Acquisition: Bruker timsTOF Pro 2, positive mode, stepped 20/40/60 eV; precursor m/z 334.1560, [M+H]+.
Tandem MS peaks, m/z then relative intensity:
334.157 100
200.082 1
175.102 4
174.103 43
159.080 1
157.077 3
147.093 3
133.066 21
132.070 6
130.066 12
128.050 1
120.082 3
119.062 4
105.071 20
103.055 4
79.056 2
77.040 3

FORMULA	C20H19N3O2
FRAGMENTS	174.103 C10H12N3+; 157.077 C10H9N2+; 133.066 C9H9O+; 130.066 C9H8N+; 105.071 C8H9+; 103.055 C8H7+; 77.040 C6H5+
SMILES	Cc1cnn(-c2ccccc2)c1NC(=O)C1CCOc2ccccc21
NAME	N-(4-methyl-1-phenyl-1H-pyrazol-5-yl)-3,4-dihydro-2H-1-benzopyran-4-carboxamide
